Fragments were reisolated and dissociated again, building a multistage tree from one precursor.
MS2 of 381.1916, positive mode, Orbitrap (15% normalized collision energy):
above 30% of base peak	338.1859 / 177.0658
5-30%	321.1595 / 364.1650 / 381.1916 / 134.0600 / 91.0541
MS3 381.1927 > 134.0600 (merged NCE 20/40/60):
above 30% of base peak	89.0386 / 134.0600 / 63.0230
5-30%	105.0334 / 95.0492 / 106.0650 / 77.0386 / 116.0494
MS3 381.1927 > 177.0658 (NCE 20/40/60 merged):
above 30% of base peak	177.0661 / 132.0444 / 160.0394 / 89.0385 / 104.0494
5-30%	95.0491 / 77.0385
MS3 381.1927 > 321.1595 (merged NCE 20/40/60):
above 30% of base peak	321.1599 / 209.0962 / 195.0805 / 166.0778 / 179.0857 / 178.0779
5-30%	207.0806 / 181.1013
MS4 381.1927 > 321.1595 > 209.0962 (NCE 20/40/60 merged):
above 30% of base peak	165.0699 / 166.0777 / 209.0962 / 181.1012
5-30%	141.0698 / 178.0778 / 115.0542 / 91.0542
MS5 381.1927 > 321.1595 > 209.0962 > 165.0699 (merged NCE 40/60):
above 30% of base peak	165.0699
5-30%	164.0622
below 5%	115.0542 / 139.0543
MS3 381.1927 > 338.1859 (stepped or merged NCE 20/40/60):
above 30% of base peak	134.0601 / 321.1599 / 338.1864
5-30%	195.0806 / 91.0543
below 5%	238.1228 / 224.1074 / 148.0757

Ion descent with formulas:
C21H25N4O3+ -(C13H17N3O2)-> C8H8NO+
C21H25N4O3+ -(C12H16N2O)-> C9H9N2O2+
C21H25N4O3+ -(CH4N2O)-> C20H21N2O2+
C21H25N4O3+ -(CHNO)-> C20H24N3O2+
Question: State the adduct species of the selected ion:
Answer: [M+H]+
Question: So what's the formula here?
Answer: C21H24N4O3
Question: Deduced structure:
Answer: NC(=O)NCc1ccc(C(=O)NCC2CC(=O)N(Cc3ccccc3)C2)cc1
